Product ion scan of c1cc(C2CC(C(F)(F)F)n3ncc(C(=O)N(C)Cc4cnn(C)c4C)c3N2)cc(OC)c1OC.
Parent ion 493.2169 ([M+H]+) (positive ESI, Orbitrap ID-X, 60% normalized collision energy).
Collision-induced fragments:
m/z 56.0495 (I=4) [C3H6N+]
m/z 109.0760 (I=100) [C6H9N2+]
m/z 214.0602 (I=10)
m/z 245.0786 (I=42) [C12H12F3O2+]
